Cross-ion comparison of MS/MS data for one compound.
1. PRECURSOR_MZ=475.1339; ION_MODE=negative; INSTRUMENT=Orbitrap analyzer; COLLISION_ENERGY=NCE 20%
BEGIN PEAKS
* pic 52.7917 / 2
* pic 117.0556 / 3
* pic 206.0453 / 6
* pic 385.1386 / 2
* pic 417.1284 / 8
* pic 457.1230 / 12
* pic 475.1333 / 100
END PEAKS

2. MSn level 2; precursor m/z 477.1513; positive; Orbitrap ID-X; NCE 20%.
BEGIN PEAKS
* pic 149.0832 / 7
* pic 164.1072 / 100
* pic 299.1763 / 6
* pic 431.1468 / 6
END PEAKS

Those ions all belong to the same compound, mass 476.1412 from 475.1339 as [M-H]-; 476.1440 from 477.1513 as [M+H]+.
1. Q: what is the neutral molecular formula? C22H24N2O10
2. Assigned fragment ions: from the [M-H]- precursor, 457.1230 C22H21N2O9-, 417.1284 C20H21N2O8-, 206.0453 C10H8NO4-
3. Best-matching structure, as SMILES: O=C(O)CN(CC(=O)O)c1ccccc1OCCOc1ccccc1N(CC(=O)O)CC(=O)O
4. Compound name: BAPTA
